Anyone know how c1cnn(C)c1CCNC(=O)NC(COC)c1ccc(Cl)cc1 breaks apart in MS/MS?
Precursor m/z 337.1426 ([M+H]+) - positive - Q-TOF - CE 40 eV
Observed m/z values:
91.0552   6 <C7H7+>, 97.0768   7 <C5H9N2+>, 102.0469   8 <C8H6+>, 103.0548   9 <C8H7+>, 105.0706   22 <C8H9+>
109.0767   100 <C6H9N2+>, 116.0627   4 <C9H8+>, 118.0421   5, 126.1031   5 <C6H12N3+>, 134.0732   31
137.0158   45 <C8H6Cl+>, 139.0315   19 <C8H8Cl+>, 151.0313   6 <C9H8Cl+>, 152.0825   24 <C7H10N3O+>, 154.0426   5 <C8H9ClN+>
169.0420   49 <C9H10ClO+>
CCS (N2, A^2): 174.0
